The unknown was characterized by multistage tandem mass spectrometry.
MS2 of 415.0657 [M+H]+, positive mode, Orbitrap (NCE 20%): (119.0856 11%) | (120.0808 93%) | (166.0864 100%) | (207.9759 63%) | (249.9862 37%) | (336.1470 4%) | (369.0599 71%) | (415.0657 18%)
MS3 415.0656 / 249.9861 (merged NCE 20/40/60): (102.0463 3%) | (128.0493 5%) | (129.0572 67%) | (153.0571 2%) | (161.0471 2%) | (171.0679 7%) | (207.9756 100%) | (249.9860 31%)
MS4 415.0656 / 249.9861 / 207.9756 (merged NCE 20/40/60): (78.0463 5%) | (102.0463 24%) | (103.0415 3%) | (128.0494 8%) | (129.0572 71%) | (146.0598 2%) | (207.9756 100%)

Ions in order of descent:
C20H20BrN2O3+, minus C9H11NO2 gives C11H9BrNO+, minus C2H2O gives C9H7BrN+
{"formula": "C20H19BrN2O3", "smiles": "O=C(CCn1ccc2c(Br)cccc21)NC(Cc1ccccc1)C(=O)O"}
